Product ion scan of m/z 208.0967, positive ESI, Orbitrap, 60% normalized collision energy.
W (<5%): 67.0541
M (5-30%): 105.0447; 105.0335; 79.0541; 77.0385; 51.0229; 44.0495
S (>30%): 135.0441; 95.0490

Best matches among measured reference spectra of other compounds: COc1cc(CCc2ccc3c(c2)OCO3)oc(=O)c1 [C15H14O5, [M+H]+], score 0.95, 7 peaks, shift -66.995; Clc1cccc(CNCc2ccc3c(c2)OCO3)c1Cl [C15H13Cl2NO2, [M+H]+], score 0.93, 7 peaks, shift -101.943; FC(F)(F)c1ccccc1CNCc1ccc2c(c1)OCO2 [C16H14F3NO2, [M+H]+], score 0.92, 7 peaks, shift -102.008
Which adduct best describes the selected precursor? [M+H]+
State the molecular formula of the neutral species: C11H13NO3
Telltale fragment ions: 135.0441 = methylenedioxybenzyl or methoxybenzoyl, 77.0385 = phenyl
Name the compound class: Organoheterocyclic compounds > Benzodioxoles
Functional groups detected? amide; benzene ring
Output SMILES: CC(=O)N(C)Cc1ccc2c(c1)OCO2
